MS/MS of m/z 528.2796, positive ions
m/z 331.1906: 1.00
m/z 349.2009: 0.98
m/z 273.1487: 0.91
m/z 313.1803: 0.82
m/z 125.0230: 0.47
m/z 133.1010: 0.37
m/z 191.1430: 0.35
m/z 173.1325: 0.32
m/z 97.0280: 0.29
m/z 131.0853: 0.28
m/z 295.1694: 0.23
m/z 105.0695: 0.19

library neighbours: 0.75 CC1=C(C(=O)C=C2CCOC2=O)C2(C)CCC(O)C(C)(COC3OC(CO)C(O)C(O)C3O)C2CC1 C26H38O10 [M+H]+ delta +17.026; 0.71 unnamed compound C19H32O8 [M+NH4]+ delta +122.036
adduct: [M+NH4]+
neutral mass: 510.2465
formula: C26H38O10
precursor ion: C26H42NO10+
fragments: 349.2009 C20H29O5+; 331.1906 C20H27O4+; 273.1487 C17H21O3+
class: Prenol lipids / Terpene glycosides
groups: lactone, ketone, alcohol, glycoside
smiles: C1CC2(C)C(C(=O)CC3=CCOC3=O)C(=C)CCC2C(C)(CO)C1OC1OC(CO)C(O)C(O)C1O
instrument: Orbitrap ID-X
collision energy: stepped or merged NCE 15/20/60
